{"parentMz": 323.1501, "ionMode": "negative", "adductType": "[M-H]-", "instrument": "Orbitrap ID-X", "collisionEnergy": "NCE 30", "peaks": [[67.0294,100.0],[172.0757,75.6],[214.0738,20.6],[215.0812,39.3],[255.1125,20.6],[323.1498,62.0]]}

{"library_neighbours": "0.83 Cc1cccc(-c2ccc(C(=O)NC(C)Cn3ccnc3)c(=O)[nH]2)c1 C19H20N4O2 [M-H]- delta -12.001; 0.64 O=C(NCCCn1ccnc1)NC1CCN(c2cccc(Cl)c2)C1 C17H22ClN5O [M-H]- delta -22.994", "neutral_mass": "324.1586", "formula": "C18H20N4O2", "fragments": "255.1125 C15H15N2O2-, 215.0812 C12H11N2O2-, 214.0738 C12H10N2O2-, 172.0757 C11H10NO-, 67.0294 C3H3N2-", "groups": "amide, benzene ring, imidazole", "smiles": "c1(C)ccc(-c2cc(CC(=O)NCCCn3ccnc3)no2)cc1"}
